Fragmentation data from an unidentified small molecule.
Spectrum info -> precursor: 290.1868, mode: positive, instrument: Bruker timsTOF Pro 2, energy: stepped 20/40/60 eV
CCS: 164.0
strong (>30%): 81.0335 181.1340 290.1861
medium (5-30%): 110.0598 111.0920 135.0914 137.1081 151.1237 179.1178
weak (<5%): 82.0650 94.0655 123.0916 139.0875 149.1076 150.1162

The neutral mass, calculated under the [M+H]+ assumption, is 290.1868 - 1.0073 = 289.1795 Da.
9 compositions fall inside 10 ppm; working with C16H23N3O2 (+1.7 ppm; RDBE 7).
Key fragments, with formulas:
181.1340 C10H17N2O+, loss of C6H7NO
151.1237 C9H15N2+, loss of C7H9NO2
137.1081 C8H13N2+, loss of C8H11NO2
135.0914 C8H11N2+, loss of C8H13NO2
111.0920 C6H11N2+, loss of C10H13NO2
110.0598 C6H8NO+, loss of C10H16N2O
81.0335 C5H5O+, loss of C11H19N3O
Explained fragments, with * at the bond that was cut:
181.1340 *C1CCOC1c1c(C)nn(C)c1C
111.0920 *c1c(C)nn(C)c1C
110.0598 *CNCc1ccco1
81.0335 *Cc1ccco1
Everything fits [(furan-2-yl)methyl]({[(2S,3R)-2-(1,3,5-trimethyl-1H-pyrazol-4-yl)oxolan-3-yl]methyl})amine, C16H23N3O2, SMILES Cc1nn(C)c(C)c1C1OCCC1CNCc1ccco1.
